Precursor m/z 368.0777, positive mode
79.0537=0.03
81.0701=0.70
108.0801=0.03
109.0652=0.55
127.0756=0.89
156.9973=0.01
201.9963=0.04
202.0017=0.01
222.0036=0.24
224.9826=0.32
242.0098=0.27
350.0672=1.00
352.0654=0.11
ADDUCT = [M+H]+
NEUTRAL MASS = 367.0701
FORMULA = C14H16F3NO5S
NEUTRAL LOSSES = H2O (water) to 350.0672
NAME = 4-[2-(trifluoromethoxy)benzenesulfonamido]cyclohexane-1-carboxylic acid
SMILES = O=C(O)C1CCC(NS(=O)(=O)c2ccccc2OC(F)(F)F)CC1
INSTRUMENT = Bruker timsTOF Pro 2
COLLISION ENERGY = 20 eV
CCS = 168.6
